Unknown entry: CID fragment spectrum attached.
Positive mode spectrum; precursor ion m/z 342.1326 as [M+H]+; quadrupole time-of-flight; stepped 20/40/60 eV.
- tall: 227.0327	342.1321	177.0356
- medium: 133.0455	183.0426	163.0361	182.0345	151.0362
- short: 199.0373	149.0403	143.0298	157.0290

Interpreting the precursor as [M+H]+ gives M = 342.1326 - 1.0073, i.e. 341.1253 Da.
Filtering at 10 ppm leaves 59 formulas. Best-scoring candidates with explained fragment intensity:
C14H19F4NO4 +0.9 ppm, 97%
C12H16FN7O4 +1.6 ppm, 97%
C17H18F3NO3 +4.2 ppm, 100%
C13H17F2N7S +5.6 ppm, 91%
Final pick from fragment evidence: C17H18F3NO3, at +4.2 ppm, RDBE 8.
Major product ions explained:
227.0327 C11H6F3O2+, loss of C6H13NO
199.0373 C10H6F3O+, loss of C7H13NO2
183.0426 C10H6F3+, loss of C7H13NO3
182.0345 C10H5F3+, loss of C7H14NO3
163.0361 C7H6F3O+, loss of C10H13NO2
Substructure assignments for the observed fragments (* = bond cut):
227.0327 *C(=O)C1=Cc2ccccc2OC1C(F)(F)F
199.0373 *C1=Cc2ccccc2OC1C(F)(F)F
Output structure CC(NC(=O)C1=Cc2ccccc2OC1C(F)(F)F)C1CCOC1, formula C17H18F3NO3.
